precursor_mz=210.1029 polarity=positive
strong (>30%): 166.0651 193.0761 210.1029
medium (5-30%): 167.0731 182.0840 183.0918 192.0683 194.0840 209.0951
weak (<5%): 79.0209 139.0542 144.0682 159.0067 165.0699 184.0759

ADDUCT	[M+H]+
FORMULA	C13H11N3
PRECURSOR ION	C13H12N3+
FRAGMENTS	209.0951 C13H11N3+, 194.0840 C13H10N2+, 193.0761 C13H9N2+, 192.0683 C13H8N2+
CLASS	Benzoquinolines
GROUPS	aniline nitrogen; benzene ring; pyridine
NAME	Proflavine
SMILES	c12ccc(N)cc1nc1cc(N)ccc1c2
INSTRUMENT	Orbitrap ID-X
COLLISION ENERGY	NCE 60
